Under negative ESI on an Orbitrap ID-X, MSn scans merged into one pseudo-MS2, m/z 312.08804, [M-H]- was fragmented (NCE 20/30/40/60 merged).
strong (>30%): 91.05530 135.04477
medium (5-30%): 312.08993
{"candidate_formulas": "C17H15NO5 (+0.9 ppm), C10H15N7O3S (-1.3 ppm), C14H16FNO6 (-2.7 ppm), C9H19N3O7S (+3.0 ppm); 20 CHNOPSFCl formulas within 5 ppm", "formula": "C17H15NO5", "name": "[(2H-1,3-benzodioxol-5-yl)carbamoyl]methyl 2-methylbenzoate", "smiles": "Cc1ccccc1C(=O)OCC(=O)Nc1ccc2c(c1)OCO2"}
